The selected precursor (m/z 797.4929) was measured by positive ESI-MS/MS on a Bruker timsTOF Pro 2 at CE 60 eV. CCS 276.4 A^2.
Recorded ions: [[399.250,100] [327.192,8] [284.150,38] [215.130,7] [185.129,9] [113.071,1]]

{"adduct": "[2M+H]+", "neutral_mass": "398.2430", "formula": "C21H30N6O2", "rdbe": "10", "smiles": "CC1(C)COCCN1CCNC(=O)N1CCn2c(Cc3ccccc3)nnc2C1"}
